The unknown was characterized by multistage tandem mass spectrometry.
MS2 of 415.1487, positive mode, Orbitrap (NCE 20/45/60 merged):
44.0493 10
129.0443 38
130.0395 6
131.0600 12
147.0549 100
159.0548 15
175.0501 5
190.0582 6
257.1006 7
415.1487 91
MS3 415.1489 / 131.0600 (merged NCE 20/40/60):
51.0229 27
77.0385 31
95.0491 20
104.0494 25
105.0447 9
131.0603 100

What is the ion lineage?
C20H18F3N6O+, minus C12H11F3N4O gives C8H7N2+
Adduct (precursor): [M+H]+
What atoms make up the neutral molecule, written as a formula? C20H17F3N6O
Resolved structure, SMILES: O=C(c1cnc2ccccc2n1)N1CC2CN(c3nccc(C(F)(F)F)n3)CC2C1
